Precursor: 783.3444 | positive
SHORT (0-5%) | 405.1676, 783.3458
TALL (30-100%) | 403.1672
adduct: [2M+Na]+
neutral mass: 380.1770
formula: C19H28N2O4S
instrument: Bruker timsTOF Pro 2
collision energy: 20 eV
ccs: 263.1
